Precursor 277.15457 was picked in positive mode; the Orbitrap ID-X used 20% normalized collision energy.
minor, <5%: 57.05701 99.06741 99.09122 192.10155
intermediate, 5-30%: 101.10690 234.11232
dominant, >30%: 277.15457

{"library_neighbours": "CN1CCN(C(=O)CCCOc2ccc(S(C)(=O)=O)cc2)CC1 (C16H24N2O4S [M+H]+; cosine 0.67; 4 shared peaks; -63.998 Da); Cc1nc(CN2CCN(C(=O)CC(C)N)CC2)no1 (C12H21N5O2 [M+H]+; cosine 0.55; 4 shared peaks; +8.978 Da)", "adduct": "[M+H]+", "neutral_mass": "276.1474", "candidate_formulas": "C15H20N2O3 (-0.4 ppm), C13H22F2N2S (+0.4 ppm), C8H20N8OS (-2.8 ppm), C10H20F4N2O2 (+4.4 ppm); 7 CHNOPSFCl formulas within 5 ppm", "formula": "C15H20N2O3", "precursor_ion": "C15H21N2O3+", "fragments": "234.11232 C13H16NO3+; 101.10690 C5H13N2+; 99.06741 C5H9NO+", "smiles": "CC(=O)c1ccc(OCC(=O)N2CCN(C)CC2)cc1"}
